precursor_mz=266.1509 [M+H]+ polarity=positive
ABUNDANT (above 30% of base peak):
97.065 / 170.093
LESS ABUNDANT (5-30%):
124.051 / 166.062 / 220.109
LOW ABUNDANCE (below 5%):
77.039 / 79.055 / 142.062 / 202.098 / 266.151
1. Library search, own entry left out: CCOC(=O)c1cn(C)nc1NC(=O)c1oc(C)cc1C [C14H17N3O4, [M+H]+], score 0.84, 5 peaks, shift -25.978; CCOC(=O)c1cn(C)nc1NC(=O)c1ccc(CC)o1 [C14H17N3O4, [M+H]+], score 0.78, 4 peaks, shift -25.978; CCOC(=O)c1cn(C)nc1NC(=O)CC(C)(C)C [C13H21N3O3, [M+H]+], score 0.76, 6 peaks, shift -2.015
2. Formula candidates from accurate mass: C10H20FN3O4 (-0.6 ppm), C13H19N3O3 (+3.7 ppm), C11H21F2N3S (+4.5 ppm), C11H16FN7 (-5.7 ppm); 11 CHNOPSFCl formulas within 10 ppm
3. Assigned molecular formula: C13H19N3O3
4. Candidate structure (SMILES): CCOC(=O)c1cn(C)nc1NC(=O)C1CC1(C)C
5. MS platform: Bruker timsTOF Pro 2
6. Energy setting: 20/40/60 eV combined
